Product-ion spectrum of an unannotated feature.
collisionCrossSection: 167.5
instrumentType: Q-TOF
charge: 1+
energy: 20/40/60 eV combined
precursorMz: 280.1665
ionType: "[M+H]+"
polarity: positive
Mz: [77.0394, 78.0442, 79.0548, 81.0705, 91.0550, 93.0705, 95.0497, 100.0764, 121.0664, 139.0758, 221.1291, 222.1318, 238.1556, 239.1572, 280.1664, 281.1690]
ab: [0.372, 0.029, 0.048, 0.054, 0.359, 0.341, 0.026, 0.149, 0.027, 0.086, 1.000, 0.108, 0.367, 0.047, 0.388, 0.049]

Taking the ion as [M+H]+, the neutral mass is 280.1665 - 1.0073 = 279.1592 Da.
The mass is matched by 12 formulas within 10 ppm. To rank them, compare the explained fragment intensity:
C14H21N3O3 +3.3 ppm, 93%
C8H22N7O2P +7.0 ppm, 69%
C11H22FN3O4 -0.8 ppm, 65%
Formula C14H21N3O3 matches the most product ion signal (+3.3 ppm, 6 rings plus double bonds).
MS2 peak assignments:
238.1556 C12H20N3O2+, loss of ketene (C2H2O)
221.1291 C12H17N2O2+, loss of C2H5NO
100.0764 C5H10NO+, loss of C9H12N2O2
93.0705 C7H9+, loss of C7H13N3O3
91.0550 C7H7+, loss of C7H15N3O3
81.0705 C6H9+, loss of C8H13N3O3
79.0548 C6H7+, loss of C8H15N3O3
77.0394 C6H5+, loss of C8H17N3O3
Cleaved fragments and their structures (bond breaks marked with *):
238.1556 *NC(C)(C)c1noc(C2CC23CCOCC3)n1
221.1291 *C(C)(C)c1noc(C2CC23CCOCC3)n1
100.0764 *C(C)(C)NC(C)=O
Output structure CC(=O)NC(C)(C)c1noc(C2CC23CCOCC3)n1, formula C14H21N3O3.
